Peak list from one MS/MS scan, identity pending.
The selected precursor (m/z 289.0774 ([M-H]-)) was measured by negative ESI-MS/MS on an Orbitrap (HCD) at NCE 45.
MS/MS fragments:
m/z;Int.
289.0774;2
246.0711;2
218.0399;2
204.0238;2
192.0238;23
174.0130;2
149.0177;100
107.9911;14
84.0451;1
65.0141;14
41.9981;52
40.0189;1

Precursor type [M-H]-; M(neutral) = 289.0774 + 1.0073 = 290.0847 Da.
A 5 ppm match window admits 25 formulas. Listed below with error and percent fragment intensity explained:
C10H15FN4O3S -0.7 ppm, 98%
C7H13F3N4O5 +3.0 ppm, 87%
C13H14N4O2S +3.2 ppm, 100%
C12H16ClFN2O3 +4.6 ppm, 93%
Fragment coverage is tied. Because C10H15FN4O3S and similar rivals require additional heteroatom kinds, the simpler C13H14N4O2S is chosen (+3.2 ppm; RDBE 9).
Fragment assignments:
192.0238 C8H6N3OS-, loss of C5H7NO
149.0177 C7H5N2S-, loss of C6H8N2O2
65.0141 C3HN2-, loss of C10H12N2O2S
41.9981 CNO-, loss of C12H13N3OS; cyanate
Pieces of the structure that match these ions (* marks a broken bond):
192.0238 *N(*)C(=O)c1cc(-c2cccs2)[nH]n1
149.0177 *c1cc(-c2cccs2)[nH]n1
65.0141 *c1cc(*)[nH]n1
The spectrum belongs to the C13H14N4O2S compound NC(=O)C1CCN(C(=O)c2cc(-c3cccs3)[nH]n2)C1.
